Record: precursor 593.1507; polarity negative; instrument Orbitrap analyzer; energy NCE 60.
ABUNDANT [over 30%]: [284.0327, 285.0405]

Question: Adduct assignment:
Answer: [M-H]-
Question: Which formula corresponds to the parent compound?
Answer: C27H30O15
Question: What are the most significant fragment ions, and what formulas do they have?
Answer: 285.0405 C15H9O6-; 284.0327 C15H8O6-
Question: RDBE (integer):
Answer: 13
Question: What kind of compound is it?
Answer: Phenylpropanoids and polyketides > Flavonoids > Flavonoid glycosides
Question: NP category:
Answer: Shikimates and Phenylpropanoids; Flavonoids
Question: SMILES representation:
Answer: CC1OC(OC2C(Oc3cc(O)c4c(=O)cc(-c5ccc(O)c(O)c5)oc4c3)OC(CO)C(O)C2O)C(O)C(O)C1O
Question: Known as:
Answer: Lonicerin
Question: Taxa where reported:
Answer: Cynara cardunculus, Mentha x piperita, Lonicera japonica and others
